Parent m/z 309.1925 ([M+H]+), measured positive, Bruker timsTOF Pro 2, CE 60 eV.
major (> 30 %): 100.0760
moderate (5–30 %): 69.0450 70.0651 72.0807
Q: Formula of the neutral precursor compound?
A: C15H24N4O3
Q: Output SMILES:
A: O=C(CN1CCOCC1)NC1CC(Cn2ccnc2)CC1O
Q: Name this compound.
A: rac-N-[(1R,2R)-2-hydroxy-4-[(1H-imidazol-1-yl)methyl]cyclopentyl]-2-(morpholin-4-yl)acetamide
